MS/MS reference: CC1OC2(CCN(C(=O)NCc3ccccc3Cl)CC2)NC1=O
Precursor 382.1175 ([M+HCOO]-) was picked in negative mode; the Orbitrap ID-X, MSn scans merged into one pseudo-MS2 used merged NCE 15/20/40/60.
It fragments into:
- 40.0191 <7> C2H2N-
- 41.9983 <4> CNO-
- 43.0187 <2> C2H3O-
- 44.9977 <29>
- 52.0191 <13> C3H2N-
- 68.0504 <68> C4H6N-
- 71.0136 <7> C3H3O2-
- 96.0452 <19> C5H6NO-
- 97.0770 <22> C5H9N2-
- 108.0453 <4> C6H6NO-
- 140.0716 <17> C7H10NO2-
- 152.0715 <2> C8H10NO2-
- 169.0978 <100> C8H13N2O2-
- 183.0329 <2> C8H8ClN2O-
- 314.0892 <5>
- 336.1113 <76> C16H19ClN3O3-
